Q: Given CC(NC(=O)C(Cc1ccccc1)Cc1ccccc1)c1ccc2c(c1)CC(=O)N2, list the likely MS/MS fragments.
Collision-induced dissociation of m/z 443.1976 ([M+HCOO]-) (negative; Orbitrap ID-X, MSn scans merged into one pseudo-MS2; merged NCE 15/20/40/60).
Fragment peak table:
+++, above 30% of base peak: 158.061 [C10H8NO-] 397.192 [C26H25N2O2-]. ++, 5-30%: 146.061 [C9H8NO-] 44.998 238.123 [C16H16NO-] 41.998 [CNO-] 157.053 [C10H7NO-] 91.055 [C7H7-].
